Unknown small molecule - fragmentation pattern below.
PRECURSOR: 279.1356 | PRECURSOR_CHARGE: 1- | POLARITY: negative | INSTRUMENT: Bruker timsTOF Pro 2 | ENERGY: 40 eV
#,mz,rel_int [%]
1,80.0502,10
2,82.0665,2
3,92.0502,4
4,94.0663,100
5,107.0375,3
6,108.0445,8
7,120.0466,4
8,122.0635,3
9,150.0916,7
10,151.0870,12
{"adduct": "[M-H]-", "formula": "C14H20N2O4", "smiles": "C(C(=O)O)N(C(=O)c1ccc(C)n1C)C1CCOCC1"}
